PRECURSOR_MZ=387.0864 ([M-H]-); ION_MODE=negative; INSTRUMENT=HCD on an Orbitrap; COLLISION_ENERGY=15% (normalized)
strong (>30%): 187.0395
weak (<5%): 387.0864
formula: C23H16O6
smiles: c1ccc2cc(C(=O)O)c(O)c(Cc3c(O)c(C(=O)O)cc4ccccc34)c2c1
name: Pamoic acid
